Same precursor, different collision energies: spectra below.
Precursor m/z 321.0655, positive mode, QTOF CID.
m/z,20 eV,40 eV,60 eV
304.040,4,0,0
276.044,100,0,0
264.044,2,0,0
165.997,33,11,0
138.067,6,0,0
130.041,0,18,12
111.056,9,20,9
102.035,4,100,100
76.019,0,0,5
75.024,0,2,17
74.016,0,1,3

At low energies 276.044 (C12H10N3O3S+) dominates the spectrum; 102.035 (C7H4N+) does so at high energies.
{"adduct": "[M+H]+", "formula": "C13H12N4O4S", "smiles": "NC(=O)CN(c1cc(C)on1)S(=O)(=O)c1cccc(C#N)c1", "name": "2-[N-(5-methyl-1,2-oxazol-3-yl)-3-cyanobenzenesulfonamido]acetamide"}
